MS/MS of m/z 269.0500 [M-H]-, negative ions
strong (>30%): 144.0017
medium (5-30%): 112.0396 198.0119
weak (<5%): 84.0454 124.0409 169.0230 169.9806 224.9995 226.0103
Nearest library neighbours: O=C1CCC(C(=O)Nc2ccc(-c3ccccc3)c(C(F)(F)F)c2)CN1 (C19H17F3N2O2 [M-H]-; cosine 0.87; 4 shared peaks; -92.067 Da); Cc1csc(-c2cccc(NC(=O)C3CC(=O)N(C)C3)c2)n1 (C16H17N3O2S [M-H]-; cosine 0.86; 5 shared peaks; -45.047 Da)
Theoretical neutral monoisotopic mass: 270.0571
Anyone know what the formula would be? C12H12ClFN2O2
Main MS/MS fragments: 144.0017 C6H4ClFN-, 112.0396 C5H6NO2-, 84.0454 C4H6NO-
What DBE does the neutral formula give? 7
Write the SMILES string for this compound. CN1CC(C(=O)Nc2ccc(Cl)c(F)c2)CC1=O
Which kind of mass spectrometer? Bruker timsTOF Pro 2
Energy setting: 40 eV
CCS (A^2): 171.3
